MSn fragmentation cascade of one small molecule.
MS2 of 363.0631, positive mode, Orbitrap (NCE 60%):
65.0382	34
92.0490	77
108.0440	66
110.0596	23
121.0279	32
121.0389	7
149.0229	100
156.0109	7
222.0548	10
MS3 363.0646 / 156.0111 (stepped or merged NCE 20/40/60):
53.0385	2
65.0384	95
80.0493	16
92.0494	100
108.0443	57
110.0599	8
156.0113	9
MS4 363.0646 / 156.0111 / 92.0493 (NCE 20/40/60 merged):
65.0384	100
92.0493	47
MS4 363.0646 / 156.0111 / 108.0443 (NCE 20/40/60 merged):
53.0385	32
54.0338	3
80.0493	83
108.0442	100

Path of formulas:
C16H15N2O6S+, minus C10H9NO4 gives C6H6NO2S+, minus O2S gives C6H6N+
C16H15N2O6S+, minus C10H9NO4 gives C6H6NO2S+, minus OS gives C6H6NO+
1. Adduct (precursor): [M+H]+
2. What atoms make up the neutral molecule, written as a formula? C16H14N2O6S
3. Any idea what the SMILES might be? OC(=O)c1ccccc1C(=O)Nc1ccc(S(=O)(=O)NC(C)=O)cc1
4. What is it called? Phthalylsulfacetamide
